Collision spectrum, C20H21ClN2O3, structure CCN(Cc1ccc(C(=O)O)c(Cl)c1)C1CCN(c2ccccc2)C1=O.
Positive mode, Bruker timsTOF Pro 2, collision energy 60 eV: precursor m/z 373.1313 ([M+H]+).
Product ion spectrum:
Small peaks: 118.066; 256.053 | Mid-size peaks: 169.006; 106.066; 77.040; 160.076; 105.034 | Big peaks: 141.011
CCS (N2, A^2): 193.4
